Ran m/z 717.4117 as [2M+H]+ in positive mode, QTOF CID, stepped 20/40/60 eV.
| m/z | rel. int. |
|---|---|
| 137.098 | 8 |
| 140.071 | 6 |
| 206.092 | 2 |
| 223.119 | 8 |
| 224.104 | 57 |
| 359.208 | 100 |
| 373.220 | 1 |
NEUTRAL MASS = 358.2005
FORMULA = C19H26N4O3
RDBE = 9
SMILES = C1C(=O)N(C2CN(C(=O)C=C3CCC(C)CC3)C2)CC1c1nc(C)no1
